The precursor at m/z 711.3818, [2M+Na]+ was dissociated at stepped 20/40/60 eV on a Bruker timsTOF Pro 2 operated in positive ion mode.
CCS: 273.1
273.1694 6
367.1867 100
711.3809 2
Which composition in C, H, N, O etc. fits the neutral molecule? C17H24N6O2. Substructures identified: amide; piperidine; pyrazole. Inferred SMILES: CC(C)N(C)c1cnn(C2CCCN(C(=O)c3cc[nH]n3)C2)c(=O)c1.
